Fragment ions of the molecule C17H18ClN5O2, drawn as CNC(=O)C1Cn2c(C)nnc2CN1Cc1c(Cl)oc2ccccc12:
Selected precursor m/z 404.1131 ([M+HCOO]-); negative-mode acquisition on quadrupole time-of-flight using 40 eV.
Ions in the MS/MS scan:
strong (>30%): 239.0937 265.1091
medium (5-30%): 188.0454 247.1010 341.1090 176.0721 253.1071 193.0747
weak (<5%): 341.1185 239.1392 160.0528
Ion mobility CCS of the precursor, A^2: 194.9
